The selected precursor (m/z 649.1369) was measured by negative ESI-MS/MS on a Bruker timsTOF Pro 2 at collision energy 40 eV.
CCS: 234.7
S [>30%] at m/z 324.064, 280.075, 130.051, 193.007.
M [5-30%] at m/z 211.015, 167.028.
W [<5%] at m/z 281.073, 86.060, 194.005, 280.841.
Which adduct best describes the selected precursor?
[2M-H]-
Calculate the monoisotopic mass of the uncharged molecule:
325.0717
What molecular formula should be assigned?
C15H16ClNO5
What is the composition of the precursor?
C30H31Cl2N2O10-
What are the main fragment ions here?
324.064 C15H15ClNO5-; 280.075 C14H15ClNO3-; 130.051 C5H8NO3-
Tentative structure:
O=C(O)C1COCCN1C(=O)C1COc2ccc(Cl)cc2C1
